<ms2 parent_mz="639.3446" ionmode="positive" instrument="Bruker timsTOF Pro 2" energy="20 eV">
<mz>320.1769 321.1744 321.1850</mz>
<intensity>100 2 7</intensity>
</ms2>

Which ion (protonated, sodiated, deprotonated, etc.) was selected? [2M+H]+
Formula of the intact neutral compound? C20H21N3O
